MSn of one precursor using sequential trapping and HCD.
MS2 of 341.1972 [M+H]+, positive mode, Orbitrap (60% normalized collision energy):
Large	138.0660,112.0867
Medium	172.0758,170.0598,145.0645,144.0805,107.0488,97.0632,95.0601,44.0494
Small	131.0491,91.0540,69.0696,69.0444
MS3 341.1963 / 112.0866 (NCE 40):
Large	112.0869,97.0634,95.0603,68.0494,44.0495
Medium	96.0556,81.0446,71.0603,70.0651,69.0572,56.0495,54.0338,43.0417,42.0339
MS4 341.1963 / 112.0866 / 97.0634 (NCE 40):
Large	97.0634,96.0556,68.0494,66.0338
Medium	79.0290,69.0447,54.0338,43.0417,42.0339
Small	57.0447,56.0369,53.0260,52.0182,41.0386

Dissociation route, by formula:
C19H25N4O2+, minus C14H15NO2 gives C5H10N3+, minus CH3 gives C4H7N3+
Formula: C19H24N4O2
Smiles: Cc1cc(NC(=O)NC2CC3(CCCC3)Oc3ccccc32)n(C)n1
Name: 1-{3,4-dihydrospiro[1-benzopyran-2,1'-cyclopentan]-4-yl}-3-(1,3-dimethyl-1H-pyrazol-5-yl)urea
